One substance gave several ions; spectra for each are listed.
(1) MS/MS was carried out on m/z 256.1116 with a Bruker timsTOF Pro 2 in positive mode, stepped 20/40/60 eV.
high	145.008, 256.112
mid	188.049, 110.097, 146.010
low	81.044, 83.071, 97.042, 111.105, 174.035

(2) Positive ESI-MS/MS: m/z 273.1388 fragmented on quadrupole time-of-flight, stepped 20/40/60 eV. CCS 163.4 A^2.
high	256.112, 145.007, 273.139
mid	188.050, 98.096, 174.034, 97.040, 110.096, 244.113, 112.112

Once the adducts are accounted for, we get 272.1309 from 256.1116 as [M+H-NH3]+; 272.1315 from 273.1388 as [M+H]+.
- Which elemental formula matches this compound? C11H20N4O2S
- Annotate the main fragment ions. from the [M+H-NH3]+ precursor, 188.049 C6H10N3O2S+; 145.008 C4H5N2O2S+; 111.105 C7H13N+; 110.097 C7H12N+; 81.044 C4H5N2+
- Structure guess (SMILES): N1(S(=O)(=O)c2cnn(C)c2)CCCC(C)C1CN
- Name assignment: 1-{3-methyl-1-[(1-methyl-1H-pyrazol-4-yl)sulfonyl]piperidin-2-yl}methanamine
